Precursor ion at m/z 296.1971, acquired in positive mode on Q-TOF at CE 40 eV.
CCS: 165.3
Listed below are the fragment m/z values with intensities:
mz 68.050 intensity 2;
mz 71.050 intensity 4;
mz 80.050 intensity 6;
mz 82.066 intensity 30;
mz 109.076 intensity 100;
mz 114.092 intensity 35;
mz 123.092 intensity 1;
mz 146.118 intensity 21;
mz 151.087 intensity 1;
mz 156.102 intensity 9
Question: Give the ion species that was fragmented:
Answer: [M+H]+
Question: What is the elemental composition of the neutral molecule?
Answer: C15H25N3O3
Question: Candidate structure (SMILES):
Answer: COCC1CC(OC)CN1C(=O)CCc1c(C)n[nH]c1C
